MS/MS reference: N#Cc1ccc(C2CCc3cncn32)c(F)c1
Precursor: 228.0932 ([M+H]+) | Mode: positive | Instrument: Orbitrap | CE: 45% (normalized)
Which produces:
peak 54.0335 4 | peak 81.0443 100 (C4H5N2+) | peak 134.0396 9 (C8H5FN+) | peak 228.0928 2 (C13H11FN3+)
